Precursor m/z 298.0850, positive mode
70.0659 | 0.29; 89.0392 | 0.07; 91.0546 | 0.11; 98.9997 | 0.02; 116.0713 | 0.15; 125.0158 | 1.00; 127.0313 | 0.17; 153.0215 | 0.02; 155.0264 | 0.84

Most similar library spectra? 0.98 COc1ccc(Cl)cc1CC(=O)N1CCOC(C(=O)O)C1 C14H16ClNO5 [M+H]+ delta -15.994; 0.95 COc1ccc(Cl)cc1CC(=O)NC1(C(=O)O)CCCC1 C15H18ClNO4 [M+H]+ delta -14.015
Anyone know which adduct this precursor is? [M+H]+
If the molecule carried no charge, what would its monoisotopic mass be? 297.0768
Assigned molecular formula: C14H16ClNO4
Are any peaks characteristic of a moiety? 125.0158 = chlorobenzyl; 91.0546 = benzyl/tropylium; 70.0659 = pyrrolinium (proline/pyrrolidine immonium)
Annotated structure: COc1cccc(Cl)c1CC(=O)N1CCCC1C(=O)O
What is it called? (2S)-1-[2-(2-chloro-6-methoxyphenyl)acetyl]pyrrolidine-2-carboxylic acid
MS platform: Bruker timsTOF Pro 2
Collision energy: 40 eV
Collision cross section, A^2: 161.6
